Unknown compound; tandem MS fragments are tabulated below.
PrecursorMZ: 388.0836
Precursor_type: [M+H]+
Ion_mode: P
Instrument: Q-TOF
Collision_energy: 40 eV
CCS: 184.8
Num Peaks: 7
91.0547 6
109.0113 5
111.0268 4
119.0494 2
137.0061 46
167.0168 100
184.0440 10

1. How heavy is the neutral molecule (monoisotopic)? 387.0752
2. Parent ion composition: C17H17F3NO4S+
3. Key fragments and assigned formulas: 137.0061 C7H5OS+, 111.0268 C6H7S+, 91.0547 C7H7+
4. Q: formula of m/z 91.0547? C7H7+
5. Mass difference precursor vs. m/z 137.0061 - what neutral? C10H12F3NO3
6. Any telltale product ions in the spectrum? 91.0547 = benzyl/tropylium
7. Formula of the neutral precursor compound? C17H16F3NO4S
8. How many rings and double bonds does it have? 9
9. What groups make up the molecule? amide; alcohol; benzene ring; thiophene; trifluoromethyl
10. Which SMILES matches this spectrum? c1cccc(C(CO)NC(=O)c2cc3c(s2)CCOC3)c1OC(F)(F)F
